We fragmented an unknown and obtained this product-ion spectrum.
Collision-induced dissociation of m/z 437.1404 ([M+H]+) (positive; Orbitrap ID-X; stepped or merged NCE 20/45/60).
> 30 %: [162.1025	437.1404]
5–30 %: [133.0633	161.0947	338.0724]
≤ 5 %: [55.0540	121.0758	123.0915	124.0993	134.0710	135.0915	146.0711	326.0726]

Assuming [M+H]+, subtracting the adduct gives 437.1404 - 1.0073 = 436.1331 Da for the neutral.
formula_candidates=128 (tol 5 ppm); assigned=C20H25ClN4O3S; error=-1.1 ppm; rdbe=10
Identify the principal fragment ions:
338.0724 C15H17ClN3O2S+, loss of C5H9NO
326.0726 C14H17ClN3O2S+, loss of C6H9NO
162.1025 C9H12N3+, loss of C11H14ClNO3S
161.0947 C9H11N3+, loss of C11H15ClNO3S
133.0633 C7H7N3+, loss of C13H19ClNO3S
The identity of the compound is S(=O)(=O)(c1ccc(Cl)cc1)N1CCc2nc(CNC(=O)C3CCC3)n(CC)c2C1, formula C20H25ClN4O3S.
